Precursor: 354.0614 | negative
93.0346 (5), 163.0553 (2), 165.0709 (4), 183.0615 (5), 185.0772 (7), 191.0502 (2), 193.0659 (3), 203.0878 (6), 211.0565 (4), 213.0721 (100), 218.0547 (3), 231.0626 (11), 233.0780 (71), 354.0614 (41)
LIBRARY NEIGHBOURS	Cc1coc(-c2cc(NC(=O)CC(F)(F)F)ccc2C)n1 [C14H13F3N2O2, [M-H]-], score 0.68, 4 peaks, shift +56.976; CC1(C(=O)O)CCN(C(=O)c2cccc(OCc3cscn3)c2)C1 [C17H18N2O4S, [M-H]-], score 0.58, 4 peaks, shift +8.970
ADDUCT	[M-H]-
NEUTRAL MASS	355.0690
FORMULA	C16H15F2NO4S
RDBE	9
GROUPS	amide; phenol; sulfonamide; benzene ring; aryl fluoride
SMILES	C(=O)(NS(C)(=O)=O)C(C)c1ccc(-c2ccc(O)c(F)c2)c(F)c1
INSTRUMENT	Orbitrap ID-X, MSn scans merged into one pseudo-MS2
COLLISION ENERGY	stepped or merged NCE 20/30/40/60
